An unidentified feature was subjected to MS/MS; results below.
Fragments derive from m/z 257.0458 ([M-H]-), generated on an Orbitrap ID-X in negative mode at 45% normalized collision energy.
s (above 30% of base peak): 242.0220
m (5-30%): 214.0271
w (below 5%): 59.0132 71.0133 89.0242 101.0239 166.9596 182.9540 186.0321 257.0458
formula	C14H10O5
class	Benzopyrans
smiles	COc1cc(O)c2c(=O)c3cc(O)ccc3oc2c1
name	Gentisin
